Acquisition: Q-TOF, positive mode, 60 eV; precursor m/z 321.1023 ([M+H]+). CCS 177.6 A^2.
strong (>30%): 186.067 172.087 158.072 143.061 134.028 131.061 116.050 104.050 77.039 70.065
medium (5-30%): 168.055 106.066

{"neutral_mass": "320.0943", "formula": "C14H16N4O3S", "fragments": "186.067 C10H8N3O+, 143.061 C9H7N2+, 134.028 C4H8NO2S+", "diagnostic_ions": "77.039 = phenyl", "smiles": "O=S1(=O)CCCN1CC(=O)Nc1cnn(-c2ccccc2)c1", "name": "2-(1,1-dioxo-1lambda6,2-thiazolidin-2-yl)-N-(1-phenyl-1H-pyrazol-4-yl)acetamide"}
